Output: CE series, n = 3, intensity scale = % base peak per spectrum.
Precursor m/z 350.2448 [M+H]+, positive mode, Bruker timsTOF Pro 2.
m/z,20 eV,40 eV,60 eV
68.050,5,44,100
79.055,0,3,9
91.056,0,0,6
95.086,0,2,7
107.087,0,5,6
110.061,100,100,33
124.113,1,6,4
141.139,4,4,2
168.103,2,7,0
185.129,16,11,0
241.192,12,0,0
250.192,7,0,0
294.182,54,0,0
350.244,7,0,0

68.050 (C4H6N+) becomes the base peak at high energy, while 110.061 (C6H8NO+) holds that role at low energy.
What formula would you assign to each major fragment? 294.182 C15H24N3O3+; 241.192 C13H25N2O2+; 185.129 C9H17N2O2+; 110.061 C6H8NO+; 68.050 C4H6N+. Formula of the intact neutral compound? C19H31N3O3. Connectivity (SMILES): Cc1noc(C)c1CNC1CCC2(CC1)CN(C(=O)OC(C)(C)C)C2.
